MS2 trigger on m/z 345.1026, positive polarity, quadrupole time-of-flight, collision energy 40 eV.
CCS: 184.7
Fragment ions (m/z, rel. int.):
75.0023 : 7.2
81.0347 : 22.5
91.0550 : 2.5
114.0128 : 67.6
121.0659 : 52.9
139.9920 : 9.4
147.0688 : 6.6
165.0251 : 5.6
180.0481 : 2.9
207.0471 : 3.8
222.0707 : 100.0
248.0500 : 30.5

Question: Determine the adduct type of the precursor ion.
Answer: [M+H]+
Question: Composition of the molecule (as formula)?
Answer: C16H16N4O3S
Question: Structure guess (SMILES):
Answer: COc1cccc(Cc2nnc(NC(=O)NCc3ccco3)s2)c1
